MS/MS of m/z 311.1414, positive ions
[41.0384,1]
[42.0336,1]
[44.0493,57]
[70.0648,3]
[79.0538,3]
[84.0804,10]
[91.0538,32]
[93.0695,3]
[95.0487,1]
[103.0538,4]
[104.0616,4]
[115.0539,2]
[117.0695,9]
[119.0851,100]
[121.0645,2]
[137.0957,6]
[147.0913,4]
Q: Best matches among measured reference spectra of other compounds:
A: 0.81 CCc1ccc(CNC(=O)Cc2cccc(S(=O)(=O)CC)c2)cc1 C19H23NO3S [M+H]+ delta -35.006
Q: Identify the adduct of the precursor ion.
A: [M+H]+
Q: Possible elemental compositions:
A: C16H15FN6 (-0.3 ppm), C13H24FO5P (-1.3 ppm), C8H19FN8O2S (+1.8 ppm), C15H22N2O3S (-3.2 ppm), C13H16F2N6O (-4.0 ppm); 18 CHNOPSFCl formulas within 5 ppm
Q: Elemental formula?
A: C15H22N2O3S
Q: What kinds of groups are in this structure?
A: amide; sulfonamide; benzene ring
Q: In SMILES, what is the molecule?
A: Cc1cc(C)c(S(=O)(=O)N(C)CC(=O)NC2CC2)c(C)c1
Q: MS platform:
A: Orbitrap ID-X
Q: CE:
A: NCE 60
